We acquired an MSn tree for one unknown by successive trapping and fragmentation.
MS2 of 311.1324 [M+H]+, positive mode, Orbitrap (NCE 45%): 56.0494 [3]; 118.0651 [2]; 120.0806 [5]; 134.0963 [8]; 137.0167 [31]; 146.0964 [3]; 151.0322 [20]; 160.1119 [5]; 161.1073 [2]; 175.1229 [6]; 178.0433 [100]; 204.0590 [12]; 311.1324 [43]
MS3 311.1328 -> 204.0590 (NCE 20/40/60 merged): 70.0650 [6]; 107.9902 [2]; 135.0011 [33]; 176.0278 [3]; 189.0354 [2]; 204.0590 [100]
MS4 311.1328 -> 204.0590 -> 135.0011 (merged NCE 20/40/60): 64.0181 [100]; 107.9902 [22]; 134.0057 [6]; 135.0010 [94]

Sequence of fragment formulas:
C17H19N4S+ -(C7H9N)-> C10H10N3S+ -(C4H7N)-> C6H3N2S+
FORMULA: C17H18N4S
SMILES: c1(N2CCN(c3ncnc4ccsc34)CC2)cccc(C)c1
NAME: 1-(3-methylphenyl)-4-{thieno[3,2-d]pyrimidin-4-yl}piperazine
